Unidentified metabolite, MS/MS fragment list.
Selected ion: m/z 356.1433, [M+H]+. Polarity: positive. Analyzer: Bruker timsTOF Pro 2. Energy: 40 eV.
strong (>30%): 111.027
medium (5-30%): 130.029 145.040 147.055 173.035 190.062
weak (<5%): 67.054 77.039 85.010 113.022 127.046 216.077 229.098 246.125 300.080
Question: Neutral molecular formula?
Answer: C19H21N3O2S
Question: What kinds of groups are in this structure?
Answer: amide, benzene ring, thiophene
Question: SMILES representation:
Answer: C(C)(NC(=O)c1nn(CC(C)C)c(=O)c2ccccc12)c1cccs1
Question: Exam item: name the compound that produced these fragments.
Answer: 3-(2-methylpropyl)-4-oxo-N-[1-(thiophen-2-yl)ethyl]-3,4-dihydrophthalazine-1-carboxamide
